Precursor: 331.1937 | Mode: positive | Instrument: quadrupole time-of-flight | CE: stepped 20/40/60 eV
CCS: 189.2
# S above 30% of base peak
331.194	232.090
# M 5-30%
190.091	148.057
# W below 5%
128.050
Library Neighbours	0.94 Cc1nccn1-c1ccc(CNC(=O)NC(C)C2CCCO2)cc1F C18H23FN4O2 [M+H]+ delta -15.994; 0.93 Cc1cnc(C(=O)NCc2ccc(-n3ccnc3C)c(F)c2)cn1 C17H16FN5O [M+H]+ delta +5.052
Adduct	[M+H]+
Candidate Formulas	C18H23FN4O (+2.5 ppm), C17H28ClFN2O (-3.0 ppm), C10H27FN6O3S (+4.5 ppm), C11H20F2N10 (+7.2 ppm); 29 CHNOPSFCl formulas within 10 ppm
Formula	C18H23FN4O
Fragments	232.090 C12H11FN3O+, 190.091 C11H11FN2+
Smiles	c1(CNC(=O)N2CCCC(C)C2)ccc(-n2ccnc2C)c(F)c1
